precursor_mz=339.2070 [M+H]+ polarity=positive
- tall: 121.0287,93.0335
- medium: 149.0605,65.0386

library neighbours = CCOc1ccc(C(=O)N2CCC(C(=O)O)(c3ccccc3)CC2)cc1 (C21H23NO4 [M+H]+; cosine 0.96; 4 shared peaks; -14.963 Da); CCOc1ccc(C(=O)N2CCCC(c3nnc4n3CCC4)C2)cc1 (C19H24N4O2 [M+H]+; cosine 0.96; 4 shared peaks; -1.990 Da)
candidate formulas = C12H28FN6O2P (+0.5 ppm), C21H26N2O2 (+0.9 ppm), C14H26N8S (-1.2 ppm), C13H27FN4O5 (+9.4 ppm); 30 CHNOPSFCl formulas within 10 ppm
formula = C21H26N2O2
smiles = c1cccc(CCN2CCN(C(=O)c3ccc(OCC)cc3)CC2)c1
instrument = Bruker timsTOF Pro 2
collision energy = 60 eV
ccs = 190.4
